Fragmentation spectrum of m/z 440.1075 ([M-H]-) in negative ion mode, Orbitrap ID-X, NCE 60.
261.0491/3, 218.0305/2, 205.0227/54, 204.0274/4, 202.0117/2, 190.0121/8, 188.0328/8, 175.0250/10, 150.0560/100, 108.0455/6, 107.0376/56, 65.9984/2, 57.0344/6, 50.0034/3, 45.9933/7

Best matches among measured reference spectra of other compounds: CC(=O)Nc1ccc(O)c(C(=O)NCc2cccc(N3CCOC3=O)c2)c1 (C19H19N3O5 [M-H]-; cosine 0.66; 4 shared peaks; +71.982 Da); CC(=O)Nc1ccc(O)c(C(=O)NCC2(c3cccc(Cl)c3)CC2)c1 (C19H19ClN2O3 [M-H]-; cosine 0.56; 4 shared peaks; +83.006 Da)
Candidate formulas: C19H18F3N3O6 (0.0 ppm), C15H24ClN3O10 (-0.6 ppm), C23H21FNO5P (+1.4 ppm), C14H19ClF3N7O4 (+2.0 ppm); 133 CHNOPSFCl formulas within 5 ppm
Formula: C19H18F3N3O6
Proposed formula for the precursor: C19H17F3N3O6-
Annotate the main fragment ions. 205.0227 C7H4F3N2O2-; 190.0121 C7H3F3NO2-; 188.0328 C8H5F3NO-; 150.0560 C8H8NO2-; 108.0455 C6H6NO-; 107.0376 C6H5NO-; 57.0344 C3H5O-; 45.9933 NO2-
Q: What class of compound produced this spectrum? Anilides
Structure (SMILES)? CC(=O)Nc1ccc(OCC(C)(O)C(=O)Nc2ccc([N+](=O)[O-])c(C(F)(F)F)c2)cc1
Any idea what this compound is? Andarine
